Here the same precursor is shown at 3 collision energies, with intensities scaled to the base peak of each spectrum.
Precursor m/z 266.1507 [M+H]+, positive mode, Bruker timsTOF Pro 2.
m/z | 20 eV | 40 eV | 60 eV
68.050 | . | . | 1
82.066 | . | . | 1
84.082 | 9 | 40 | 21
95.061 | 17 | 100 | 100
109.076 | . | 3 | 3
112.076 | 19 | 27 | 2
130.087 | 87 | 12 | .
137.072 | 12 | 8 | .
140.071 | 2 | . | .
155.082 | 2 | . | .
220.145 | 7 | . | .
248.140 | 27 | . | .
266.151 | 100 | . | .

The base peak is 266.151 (C13H20N3O3+) when the collision energy is low and 95.061 (C5H7N2+) when it is high.
- Assign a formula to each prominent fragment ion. 248.140 C13H18N3O2+, 137.072 C7H9N2O+, 130.087 C6H12NO2+, 112.076 C6H10NO+, 95.061 C5H7N2+, 84.082 C5H10N+
- Which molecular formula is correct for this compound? C13H19N3O3
- Structure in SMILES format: Cn1cc(CCC(=O)N2CCCC(C(=O)O)C2)cn1
- Any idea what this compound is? 1-[3-(1-methyl-1H-pyrazol-4-yl)propanoyl]piperidine-3-carboxylic acid
